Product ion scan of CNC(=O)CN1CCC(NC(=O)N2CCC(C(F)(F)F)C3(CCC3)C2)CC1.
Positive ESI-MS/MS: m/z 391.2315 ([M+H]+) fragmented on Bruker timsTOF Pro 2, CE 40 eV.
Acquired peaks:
dominant [over 30%]:
139.088	198.124 [C9H16N3O2+]
intermediate [5 to 30%]:
96.082 [C6H10N+]	155.119 [C8H15N2O+]	194.116 [C9H15F3N+]	200.089	220.095 [C10H13F3NO+]	289.154 [C14H20F3N2O+]
minor [up to 5%]:
101.072 [C4H9N2O+]	135.042 [C6H6F3+]	192.101	303.169 [C15H22F3N2O+]
Collision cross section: 193.4
